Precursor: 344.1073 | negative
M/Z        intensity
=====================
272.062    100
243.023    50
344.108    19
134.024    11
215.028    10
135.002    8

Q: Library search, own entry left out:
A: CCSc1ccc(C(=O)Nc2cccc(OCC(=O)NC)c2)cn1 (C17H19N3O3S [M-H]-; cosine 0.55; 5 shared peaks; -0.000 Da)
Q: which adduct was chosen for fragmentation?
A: [M-H]-
Q: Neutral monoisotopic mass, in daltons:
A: 345.1147
Q: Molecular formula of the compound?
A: C17H19N3O3S
Q: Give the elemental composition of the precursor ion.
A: C17H18N3O3S-
Q: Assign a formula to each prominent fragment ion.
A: 272.062 C14H12N2O2S-; 243.023 C12H7N2O2S-; 215.028 C11H7N2OS-; 135.002 C6H3N2S-; 134.024 C7H4NO2-
Q: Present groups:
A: amide; thioether; benzene ring; pyridine
Q: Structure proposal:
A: CCSc1ccc(C(=O)Nc2ccc(OCC(=O)NC)cc2)cn1
Q: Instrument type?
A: Bruker timsTOF Pro 2
Q: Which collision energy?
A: stepped 20/40/60 eV
Q: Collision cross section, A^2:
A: 207.2
